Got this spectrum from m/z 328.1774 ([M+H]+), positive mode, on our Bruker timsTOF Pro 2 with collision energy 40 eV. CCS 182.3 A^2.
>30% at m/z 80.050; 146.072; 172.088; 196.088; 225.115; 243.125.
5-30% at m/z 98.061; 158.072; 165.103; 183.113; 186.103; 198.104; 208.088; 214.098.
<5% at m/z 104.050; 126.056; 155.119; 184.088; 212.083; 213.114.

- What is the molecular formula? C17H21N5O2
- Structure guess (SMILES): O=C(CN1CC(O)CC1c1n[nH]c(-c2ccccc2)n1)NC1CC1
